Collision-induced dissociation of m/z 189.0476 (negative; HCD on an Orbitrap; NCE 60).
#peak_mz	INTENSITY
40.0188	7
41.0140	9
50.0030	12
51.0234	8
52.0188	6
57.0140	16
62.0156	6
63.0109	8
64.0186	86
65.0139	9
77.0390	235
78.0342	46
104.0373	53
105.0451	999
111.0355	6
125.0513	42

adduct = [M-H]-
candidate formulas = C12H11Cl (-0.3 ppm), C7H8F2N2O2 (-2.7 ppm), C10H7FN2O (+3.3 ppm)
formula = C7H8F2N2O2
groups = carboxylic acid, pyrazole
smiles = Cc1cc(C(F)F)n(CC(=O)O)n1
